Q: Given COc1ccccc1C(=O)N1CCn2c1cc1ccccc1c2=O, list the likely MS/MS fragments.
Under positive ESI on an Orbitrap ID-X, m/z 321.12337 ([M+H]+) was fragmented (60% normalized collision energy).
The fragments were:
strong (>30%): 135.04448
medium (5-30%): 95.04936 77.03867 79.05434
weak (<5%): 105.04495 185.07185
